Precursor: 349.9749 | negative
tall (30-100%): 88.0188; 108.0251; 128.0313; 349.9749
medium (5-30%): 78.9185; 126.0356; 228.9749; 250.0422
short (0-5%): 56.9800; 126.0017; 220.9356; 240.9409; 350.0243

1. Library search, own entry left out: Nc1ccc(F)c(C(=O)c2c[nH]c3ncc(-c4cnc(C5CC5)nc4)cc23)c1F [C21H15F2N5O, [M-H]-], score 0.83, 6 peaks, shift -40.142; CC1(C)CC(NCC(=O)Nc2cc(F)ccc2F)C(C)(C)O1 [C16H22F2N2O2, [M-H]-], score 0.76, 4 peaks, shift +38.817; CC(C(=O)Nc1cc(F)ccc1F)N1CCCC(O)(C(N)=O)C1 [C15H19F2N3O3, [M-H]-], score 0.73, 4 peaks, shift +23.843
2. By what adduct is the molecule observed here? [M-H]-
3. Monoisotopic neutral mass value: 350.9819
4. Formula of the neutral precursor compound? C14H8BrF2N3O
5. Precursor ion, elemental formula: C14H7BrF2N3O-
6. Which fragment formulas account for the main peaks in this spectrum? 250.0422 C14H5FN3O-; 220.9356 C8H2BrN2O-; 128.0313 C6H4F2N-; 108.0251 C6H3FN-; 88.0188 C6H2N-; 78.9185 Br-
7. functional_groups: ketone; aniline nitrogen; benzene ring; pyridine; aryl fluoride; aryl bromide
8. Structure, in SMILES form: c1c(Br)cnc2[nH]cc(C(=O)c3c(F)ccc(N)c3F)c12
9. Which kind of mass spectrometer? Orbitrap ID-X
10. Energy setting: merged NCE 20/60
